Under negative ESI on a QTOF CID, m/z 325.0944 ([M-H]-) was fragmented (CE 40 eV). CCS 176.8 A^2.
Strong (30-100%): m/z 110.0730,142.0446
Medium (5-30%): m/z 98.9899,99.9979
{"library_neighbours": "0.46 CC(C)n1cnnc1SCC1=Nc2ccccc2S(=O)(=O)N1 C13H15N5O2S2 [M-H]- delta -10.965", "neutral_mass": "326.1013", "formula": "C14H16F2N4OS", "fragments": "142.0446 C5H8N3S-; 99.9979 C2H2N3S-", "smiles": "CC(C)n1cnnc1SCCC(=O)Nc1cc(F)cc(F)c1", "name": "N-(3,5-difluorophenyl)-3-{[4-(propan-2-yl)-4H-1,2,4-triazol-3-yl]sulfanyl}propanamide"}
